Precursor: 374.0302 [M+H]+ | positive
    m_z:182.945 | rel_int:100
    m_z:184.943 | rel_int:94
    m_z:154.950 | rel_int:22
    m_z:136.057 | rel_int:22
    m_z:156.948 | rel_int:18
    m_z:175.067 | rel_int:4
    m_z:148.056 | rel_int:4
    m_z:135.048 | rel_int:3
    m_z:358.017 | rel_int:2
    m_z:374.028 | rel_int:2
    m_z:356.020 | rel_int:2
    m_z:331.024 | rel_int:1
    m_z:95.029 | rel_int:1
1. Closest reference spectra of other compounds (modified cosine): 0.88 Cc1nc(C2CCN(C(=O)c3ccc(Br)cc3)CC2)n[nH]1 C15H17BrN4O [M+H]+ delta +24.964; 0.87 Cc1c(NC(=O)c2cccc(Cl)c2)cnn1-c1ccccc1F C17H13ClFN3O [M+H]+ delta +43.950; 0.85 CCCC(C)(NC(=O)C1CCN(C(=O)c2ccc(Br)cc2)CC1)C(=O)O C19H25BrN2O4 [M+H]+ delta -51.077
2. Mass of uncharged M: 373.0226
3. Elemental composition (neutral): C17H13BrFN3O
4. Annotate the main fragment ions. 182.945 C7H4BrO+; 175.067 C10H8FN2+
5. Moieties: amide, benzene ring, pyrazole, aryl fluoride, aryl bromide
6. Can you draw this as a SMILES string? Cc1c(NC(=O)c2cccc(Br)c2)cnn1-c1ccccc1F
7. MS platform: Bruker timsTOF Pro 2
8. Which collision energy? 40 eV
9. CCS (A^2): 183.5
